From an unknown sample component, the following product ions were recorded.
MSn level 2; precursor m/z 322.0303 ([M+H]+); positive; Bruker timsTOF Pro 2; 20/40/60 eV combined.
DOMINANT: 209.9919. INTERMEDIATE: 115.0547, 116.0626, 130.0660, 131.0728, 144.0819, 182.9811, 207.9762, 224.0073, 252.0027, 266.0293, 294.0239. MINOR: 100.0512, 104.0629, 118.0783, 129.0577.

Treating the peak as [M+H]+ leaves a neutral of 322.0303 - 1.0073 = 321.0230 Da.
Allowing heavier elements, C12H12BrN5O fits at +1.6 ppm (RDBE 9).
Observed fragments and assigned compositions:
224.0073 C10H11BrN+, loss of C2H2N4O
209.9919 C9H9BrN+, loss of C3H4N4O
207.9762 C9H7BrN+, loss of C3H6N4O
130.0660 C9H8N+, loss of C3H5BrN4O
116.0626 C9H8+, loss of C3H5BrN5O
Fragment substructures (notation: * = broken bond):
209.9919 *N1CCc2cccc(Br)c2C1
207.9762 *N1CCc2cccc(Br)c2C1
130.0660 *c1cccc2c1CN(*)CC2
Taken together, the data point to O=C(Cn1cnnn1)N1CCc2cccc(Br)c2C1 (C12H12BrN5O).
